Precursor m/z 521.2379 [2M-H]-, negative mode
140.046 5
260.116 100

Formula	C12H15N5O2
Fragments	260.116 C12H14N5O2-, 140.046 C5H6N3O2-
Smiles	Cn1cc(C(=O)NC2CCCc3cn[nH]c32)[nH]c1=O
Instrument	Bruker timsTOF Pro 2
Collision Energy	20 eV
Ccs	258.0
